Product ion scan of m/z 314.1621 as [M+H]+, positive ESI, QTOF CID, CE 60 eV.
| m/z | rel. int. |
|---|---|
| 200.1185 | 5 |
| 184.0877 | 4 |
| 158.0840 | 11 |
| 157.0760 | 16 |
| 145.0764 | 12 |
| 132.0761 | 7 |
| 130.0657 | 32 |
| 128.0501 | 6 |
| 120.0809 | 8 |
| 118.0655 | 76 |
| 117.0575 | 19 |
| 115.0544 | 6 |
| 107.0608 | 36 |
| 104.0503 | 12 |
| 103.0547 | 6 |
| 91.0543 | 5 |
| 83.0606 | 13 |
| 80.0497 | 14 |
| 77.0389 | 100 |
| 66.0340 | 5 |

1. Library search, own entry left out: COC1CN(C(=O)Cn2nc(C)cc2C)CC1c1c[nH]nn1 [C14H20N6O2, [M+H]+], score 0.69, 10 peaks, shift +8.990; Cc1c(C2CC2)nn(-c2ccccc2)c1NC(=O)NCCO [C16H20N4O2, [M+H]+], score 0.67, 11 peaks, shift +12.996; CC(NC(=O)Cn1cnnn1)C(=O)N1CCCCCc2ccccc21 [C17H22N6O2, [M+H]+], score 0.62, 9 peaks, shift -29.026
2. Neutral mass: 313.1539
3. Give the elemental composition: C16H19N5O2
4. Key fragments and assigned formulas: 157.0760 C10H9N2+, 107.0608 C6H7N2+, 77.0389 C6H5+
5. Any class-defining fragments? 77.0389 = phenyl
6. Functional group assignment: methoxy, benzene ring, pyrazole
7. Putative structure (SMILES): COCc1noc(C(C)Nc2cnn(-c3ccccc3)c2C)n1
8. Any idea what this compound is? N-{1-[3-(methoxymethyl)-1,2,4-oxadiazol-5-yl]ethyl}-5-methyl-1-phenyl-1H-pyrazol-4-amine
